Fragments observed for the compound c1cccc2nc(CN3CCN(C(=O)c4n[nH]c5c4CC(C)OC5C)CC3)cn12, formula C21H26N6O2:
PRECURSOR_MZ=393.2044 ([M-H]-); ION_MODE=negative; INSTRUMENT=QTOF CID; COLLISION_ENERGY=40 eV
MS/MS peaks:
349.1800 100 C19H21N6O-
350.1779 12
107.0608 11 C6H7N2-
